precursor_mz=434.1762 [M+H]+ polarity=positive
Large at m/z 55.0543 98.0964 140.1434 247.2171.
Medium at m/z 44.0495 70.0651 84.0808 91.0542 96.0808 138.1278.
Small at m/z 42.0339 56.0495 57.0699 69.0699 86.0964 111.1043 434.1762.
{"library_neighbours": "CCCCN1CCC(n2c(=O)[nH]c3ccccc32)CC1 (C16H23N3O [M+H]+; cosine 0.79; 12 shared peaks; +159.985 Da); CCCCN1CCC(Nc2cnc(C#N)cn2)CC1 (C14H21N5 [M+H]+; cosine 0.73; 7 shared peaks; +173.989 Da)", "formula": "C23H29Cl2N3O", "precursor_ion": "C23H30Cl2N3O+", "fragments": "247.2171 C16H27N2+; 140.1434 C9H18N+; 98.0964 C6H12N+; 96.0808 C6H10N+; 91.0542 C7H7+; 84.0808 C5H10N+; 70.0651 C4H8N+; 55.0543 C4H7+", "diagnostic_ions": "91.0542 = benzyl/tropylium; 84.0808 = tetrahydropyridinium (piperidine type); 57.0699 = butyl cation", "smiles": "c1ccccc1CN(C(=O)Nc1ccc(Cl)c(Cl)c1)C1CCN(CCCC)CC1", "name": "NAcM-OPT", "instrument": "Orbitrap ID-X, MSn scans merged into one pseudo-MS2", "collision_energy": "NCE 20/30/40/60 merged"}
